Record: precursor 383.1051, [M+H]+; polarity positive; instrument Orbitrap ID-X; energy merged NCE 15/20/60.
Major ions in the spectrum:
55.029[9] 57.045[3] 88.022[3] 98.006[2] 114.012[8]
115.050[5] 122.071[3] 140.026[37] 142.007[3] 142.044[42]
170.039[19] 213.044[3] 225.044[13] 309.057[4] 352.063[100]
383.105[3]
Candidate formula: C15H19ClN6O2S. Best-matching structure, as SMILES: C(=O)(CSc1nnc(CNc2cccc(Cl)c2)n1CC)NC(=O)NC.
